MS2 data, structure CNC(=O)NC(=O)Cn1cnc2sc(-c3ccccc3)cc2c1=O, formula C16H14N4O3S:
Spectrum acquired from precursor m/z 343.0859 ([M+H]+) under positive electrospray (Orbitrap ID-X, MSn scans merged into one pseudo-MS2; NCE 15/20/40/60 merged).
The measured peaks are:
211.032:100 241.043:65 140.049:62 269.038:53 312.044:52 229.043:22 286.065:21 297.043:16
